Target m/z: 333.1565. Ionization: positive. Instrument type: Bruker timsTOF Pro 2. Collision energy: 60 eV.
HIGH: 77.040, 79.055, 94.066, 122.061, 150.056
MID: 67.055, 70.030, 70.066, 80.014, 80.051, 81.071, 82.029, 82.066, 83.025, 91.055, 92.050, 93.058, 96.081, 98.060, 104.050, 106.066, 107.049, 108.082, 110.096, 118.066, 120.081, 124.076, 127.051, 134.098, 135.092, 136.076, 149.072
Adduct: [M+H]+
Neutral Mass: 332.1485
Formula: C16H20N4O4
Rdbe: 9
Groups: amide; morpholine
Smiles: Cc1noc(C2CN(C(=O)c3noc4c3CCCC4)CC(C)O2)n1
